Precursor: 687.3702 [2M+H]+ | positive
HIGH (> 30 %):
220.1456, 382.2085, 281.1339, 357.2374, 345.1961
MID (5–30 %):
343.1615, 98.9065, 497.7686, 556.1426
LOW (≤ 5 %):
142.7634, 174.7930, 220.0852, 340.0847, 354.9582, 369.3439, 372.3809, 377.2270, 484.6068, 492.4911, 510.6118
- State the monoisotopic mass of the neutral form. 343.1808
- Formula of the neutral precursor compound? C18H22FN5O
- MS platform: Bruker timsTOF Pro 2
- CE: stepped 20/40/60 eV
- Collision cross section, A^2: 261.3
